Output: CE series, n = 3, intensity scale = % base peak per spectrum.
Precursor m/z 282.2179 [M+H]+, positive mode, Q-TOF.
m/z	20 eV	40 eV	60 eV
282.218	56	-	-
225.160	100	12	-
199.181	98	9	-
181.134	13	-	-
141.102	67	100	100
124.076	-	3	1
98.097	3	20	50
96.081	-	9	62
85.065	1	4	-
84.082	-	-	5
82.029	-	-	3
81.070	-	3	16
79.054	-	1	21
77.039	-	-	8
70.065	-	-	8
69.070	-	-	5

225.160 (C12H21N2O2+) rules the low-energy spectrum, and 141.102 (C7H13N2O+) rules the high-energy one.
1. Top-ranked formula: C15H27N3O2
2. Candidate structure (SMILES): C=CCNC(=O)N1CCCC(CNC(=O)C(C)(C)C)C1
3. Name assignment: 3-[(2,2-dimethylpropanamido)methyl]-N-(prop-2-en-1-yl)piperidine-1-carboxamide
